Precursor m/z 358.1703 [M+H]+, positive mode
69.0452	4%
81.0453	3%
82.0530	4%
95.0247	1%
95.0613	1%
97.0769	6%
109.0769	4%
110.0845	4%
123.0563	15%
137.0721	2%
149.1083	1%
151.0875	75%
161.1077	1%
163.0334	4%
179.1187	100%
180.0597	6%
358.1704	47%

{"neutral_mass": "357.1623", "formula": "C18H23N5OS", "precursor_ion": "C18H24N5OS+", "smiles": "CCn1ccnc1C1OCCCC1Nc1nc(C)nc2scc(C)c12", "instrument": "Bruker timsTOF Pro 2", "collision_energy": "20/40/60 eV combined", "ccs": "183.7"}
